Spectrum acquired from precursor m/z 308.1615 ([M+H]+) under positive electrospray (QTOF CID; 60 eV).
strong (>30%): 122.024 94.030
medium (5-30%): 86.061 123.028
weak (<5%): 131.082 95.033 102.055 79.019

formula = C15H21N3O4
smiles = O=C(N)C1CN(C(=O)c2ccc(OCC(C)C)nc2)CCO1
name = 4-[6-(2-methylpropoxy)pyridine-3-carbonyl]morpholine-2-carboxamide
